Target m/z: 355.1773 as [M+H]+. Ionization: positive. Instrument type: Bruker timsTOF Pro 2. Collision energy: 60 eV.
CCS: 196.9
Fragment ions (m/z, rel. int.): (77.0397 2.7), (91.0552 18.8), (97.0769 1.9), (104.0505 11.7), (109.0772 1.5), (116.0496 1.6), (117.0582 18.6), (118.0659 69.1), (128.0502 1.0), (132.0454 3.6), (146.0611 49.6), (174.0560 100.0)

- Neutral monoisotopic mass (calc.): 354.1692
- Precursor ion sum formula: C19H23N4O3+
- State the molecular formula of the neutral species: C19H22N4O3
- Output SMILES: Cc1nn(C)cc1C1OCCC1NC(=O)c1ccc2c(c1)CCC(=O)N2
